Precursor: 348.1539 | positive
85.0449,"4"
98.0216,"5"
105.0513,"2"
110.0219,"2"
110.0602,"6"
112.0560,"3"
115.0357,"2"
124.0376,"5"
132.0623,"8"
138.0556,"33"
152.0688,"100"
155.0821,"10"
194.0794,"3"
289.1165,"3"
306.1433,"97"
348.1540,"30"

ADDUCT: [M+H]+
CANDIDATE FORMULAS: C15H20F3N3O3 (+2.7 ppm), C13H17N9O3 (+3.4 ppm), C18H19F2N3O2 (+6.0 ppm); 62 CHNOPSFCl formulas within 10 ppm
FORMULA: C15H20F3N3O3
FRAGMENTS: 306.1433 C13H19F3N3O2+, 289.1165 C13H16F3N2O2+, 152.0688 C6H9F3N+, 132.0623 C6H8F2N+, 124.0376 C4H5F3N+, 110.0602 C6H8NO+, 98.0216 C2H3F3N+
RDBE: 6
GROUPS: amide, piperidine, trifluoromethyl
SMILES: CCCc1nc(C(=O)NC2CCC(C(F)(F)F)N(C(C)=O)C2)co1
INSTRUMENT: Bruker timsTOF Pro 2
COLLISION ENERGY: 20/40/60 eV combined
CCS: 172.2
